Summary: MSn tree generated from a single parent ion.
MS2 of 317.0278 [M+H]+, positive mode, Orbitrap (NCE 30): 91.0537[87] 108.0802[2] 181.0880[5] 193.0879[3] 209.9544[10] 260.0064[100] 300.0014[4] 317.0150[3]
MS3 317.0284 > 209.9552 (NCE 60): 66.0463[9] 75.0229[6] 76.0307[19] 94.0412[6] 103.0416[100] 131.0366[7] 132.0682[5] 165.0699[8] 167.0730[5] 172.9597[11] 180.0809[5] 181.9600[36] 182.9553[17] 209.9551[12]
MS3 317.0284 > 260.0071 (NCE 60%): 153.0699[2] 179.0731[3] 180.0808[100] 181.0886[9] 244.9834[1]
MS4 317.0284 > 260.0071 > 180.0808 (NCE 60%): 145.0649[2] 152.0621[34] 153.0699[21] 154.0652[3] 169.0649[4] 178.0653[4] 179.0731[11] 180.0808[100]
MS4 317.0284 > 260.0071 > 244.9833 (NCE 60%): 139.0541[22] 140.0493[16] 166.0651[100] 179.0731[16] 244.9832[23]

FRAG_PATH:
C15H14BrN2O+ -(C7H9N)-> C8H5BrNO+
C15H14BrN2O+ -(C2H3NO)-> C13H11BrN+ -(BrH)-> C13H10N+
C15H14BrN2O+ -(C2H3NO)-> C13H11BrN+ -(CH3)-> C12H8BrN+
Molecular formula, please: C15H13BrN2O. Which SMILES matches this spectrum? O=C1CNC(c2ccccc2)c2cc(Br)ccc2N1.
